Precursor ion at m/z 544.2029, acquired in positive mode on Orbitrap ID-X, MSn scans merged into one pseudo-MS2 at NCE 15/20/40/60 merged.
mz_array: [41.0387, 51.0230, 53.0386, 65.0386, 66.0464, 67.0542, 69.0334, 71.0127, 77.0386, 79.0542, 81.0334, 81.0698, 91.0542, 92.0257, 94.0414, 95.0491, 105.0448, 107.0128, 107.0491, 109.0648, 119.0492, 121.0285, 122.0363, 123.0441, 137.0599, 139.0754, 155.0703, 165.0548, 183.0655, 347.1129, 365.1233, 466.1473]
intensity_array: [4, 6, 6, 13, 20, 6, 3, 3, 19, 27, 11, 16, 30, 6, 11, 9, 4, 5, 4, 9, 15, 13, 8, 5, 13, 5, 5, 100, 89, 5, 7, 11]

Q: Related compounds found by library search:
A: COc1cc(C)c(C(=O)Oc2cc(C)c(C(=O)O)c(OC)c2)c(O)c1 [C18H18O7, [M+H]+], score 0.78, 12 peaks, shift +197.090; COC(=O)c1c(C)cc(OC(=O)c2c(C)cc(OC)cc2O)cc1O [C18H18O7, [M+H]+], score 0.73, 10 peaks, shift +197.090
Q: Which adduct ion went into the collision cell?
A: [M+NH4]+
Q: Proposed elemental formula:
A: C24H30O13
Q: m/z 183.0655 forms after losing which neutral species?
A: C15H23NO9
Q: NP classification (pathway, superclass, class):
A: Terpenoids; Monoterpenoids; Iridoids monoterpenoids
Q: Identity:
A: 6-O-Veratroylcatalpol
Q: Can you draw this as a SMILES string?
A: COc1ccc(C(=O)OC2C3C=COC(OC4OC(CO)C(O)C(O)C4O)C3C3(CO)OC23)cc1OC
Q: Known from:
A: Veronica persica, Veronica kellereri, Veronica cymbalaria, among others
